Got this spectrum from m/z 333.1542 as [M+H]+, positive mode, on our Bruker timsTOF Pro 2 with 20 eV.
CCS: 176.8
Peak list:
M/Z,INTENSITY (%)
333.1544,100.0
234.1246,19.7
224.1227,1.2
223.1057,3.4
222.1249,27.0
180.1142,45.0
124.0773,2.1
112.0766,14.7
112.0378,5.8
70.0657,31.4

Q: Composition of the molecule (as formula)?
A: C14H19F3N4O2
Q: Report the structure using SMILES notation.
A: O=C(CCNCC(F)(F)F)N1CCCC1c1noc(C2CC2)n1
